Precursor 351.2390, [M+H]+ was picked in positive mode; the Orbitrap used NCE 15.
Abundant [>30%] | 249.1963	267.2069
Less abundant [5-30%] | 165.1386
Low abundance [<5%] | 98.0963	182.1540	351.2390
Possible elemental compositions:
C18H30N4O3 (-0.2 ppm), C16H32F2N4S (+0.4 ppm), C11H30N10OS (-2.2 ppm), C15H31FN4O4 (-3.5 ppm); 11 CHNOPSFCl formulas within 5 ppm
What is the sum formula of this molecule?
C18H30N4O3
RDB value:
6
Assigned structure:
Cc1noc(C2CC(O)CN2CC2CCN(C(=O)CC(C)C)CC2)n1
